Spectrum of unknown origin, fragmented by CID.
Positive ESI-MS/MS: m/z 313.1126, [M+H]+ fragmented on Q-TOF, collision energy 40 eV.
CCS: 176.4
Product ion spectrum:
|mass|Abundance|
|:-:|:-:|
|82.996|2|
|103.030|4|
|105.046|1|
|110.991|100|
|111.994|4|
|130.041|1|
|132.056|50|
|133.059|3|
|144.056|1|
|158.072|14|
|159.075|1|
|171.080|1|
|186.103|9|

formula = C16H16N4OS
groups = amide, aniline nitrogen, nitrile, pyridine, piperidine, thiophene
smiles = N#Cc1ccc(N2CCC(NC(=O)c3cccs3)CC2)nc1
